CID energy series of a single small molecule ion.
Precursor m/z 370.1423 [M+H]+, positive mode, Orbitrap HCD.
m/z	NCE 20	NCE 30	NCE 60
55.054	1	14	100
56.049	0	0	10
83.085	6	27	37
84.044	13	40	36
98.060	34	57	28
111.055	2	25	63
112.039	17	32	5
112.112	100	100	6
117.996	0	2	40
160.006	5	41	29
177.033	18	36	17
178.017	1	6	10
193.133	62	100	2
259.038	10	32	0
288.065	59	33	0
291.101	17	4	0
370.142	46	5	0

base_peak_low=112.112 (C7H14N+); base_peak_high=55.054 (C4H7+)
formula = C16H23N3O5S
smiles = Cc1noc(C)c1S(=O)(=O)NC(=O)C1CC(=O)N(C2CCCCC2)C1
